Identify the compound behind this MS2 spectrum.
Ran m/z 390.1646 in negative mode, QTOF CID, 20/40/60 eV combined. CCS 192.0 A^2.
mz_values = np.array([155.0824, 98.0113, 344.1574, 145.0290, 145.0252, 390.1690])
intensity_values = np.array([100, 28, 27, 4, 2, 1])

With [M+HCOO]- as the ion type, we get M = 390.1646 - 44.9982 = 345.1664.
Accurate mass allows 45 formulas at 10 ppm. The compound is C16H22F3N3O2 (0.0 ppm, 6 rings plus double bonds).
Peak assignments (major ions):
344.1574 C16H21F3N3O2-, loss of formic acid from the adduct (CH2O2)
155.0824 C7H11N2O2-, loss of C10H12F3NO2
98.0113 C3H2N2O2-, loss of C14H21F3NO2
Portions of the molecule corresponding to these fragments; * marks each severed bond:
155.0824 *C(=O)C(NC(N)=O)C(C)(C)C
98.0113 *C(=O)C(*)NC(N)=O
Final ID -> CN(Cc1ccccc1C(F)(F)F)C(=O)C(NC(N)=O)C(C)(C)C | C16H22F3N3O2
